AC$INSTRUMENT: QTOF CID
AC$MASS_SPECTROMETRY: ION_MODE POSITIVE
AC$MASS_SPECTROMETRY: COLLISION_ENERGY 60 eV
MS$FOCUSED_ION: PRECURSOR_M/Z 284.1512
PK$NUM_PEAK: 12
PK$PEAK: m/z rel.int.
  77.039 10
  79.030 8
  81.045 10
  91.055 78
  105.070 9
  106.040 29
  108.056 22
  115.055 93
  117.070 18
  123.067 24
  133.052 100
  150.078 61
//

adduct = [M+H]+
precursor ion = C15H18N5O+
diagnostic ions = 91.055 = benzyl/tropylium; 77.039 = phenyl
formula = C15H17N5O
groups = alcohol; aniline nitrogen; benzene ring; imidazole; pyrimidine
smiles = Cc1ccccc1C(CO)Nc1ncnc2c1ncn2C
